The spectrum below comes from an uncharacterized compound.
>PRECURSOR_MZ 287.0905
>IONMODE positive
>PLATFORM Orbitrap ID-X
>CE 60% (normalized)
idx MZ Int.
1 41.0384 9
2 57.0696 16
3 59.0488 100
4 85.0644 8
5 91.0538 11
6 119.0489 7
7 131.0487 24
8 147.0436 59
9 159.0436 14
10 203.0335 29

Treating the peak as [M+H]+ leaves a neutral of 287.0905 - 1.0073 = 286.0832 Da.
Neutral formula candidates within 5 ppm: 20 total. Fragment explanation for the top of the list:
C10H15N4O4P +0.5 ppm, 100%
C9H11FN6O4 +2.2 ppm, 100%
C14H16F2O2S -2.4 ppm, 100%
C16H14O5 -3.1 ppm, 100%
C7H16FN4O5P -3.5 ppm, 96%
Parsimony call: C16H14O5 (-3.1 ppm, RDBE 10) beats C10H15N4O4P, which covers the fragments equally but needs more heteroatom kinds.
MS2 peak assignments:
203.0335 C11H7O4+, loss of C5H8O
159.0436 C10H7O2+, loss of C6H8O3
85.0644 C5H9O+, loss of C11H6O4
59.0488 C3H7O+, loss of C13H8O4
57.0696 C4H9+, loss of C12H6O5; butyl cation
41.0384 C3H5+, loss of C13H10O5
Taken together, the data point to (+)-Oxypeucedanin (C16H14O5; c12ccoc1cc1oc(=O)ccc1c2OCC1OC1(C)C).
To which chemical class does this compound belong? Coumarins and derivatives
Which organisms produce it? Angelica dahurica, Prangos latiloba, Prangos uloptera, Peucedanum palustre, among others
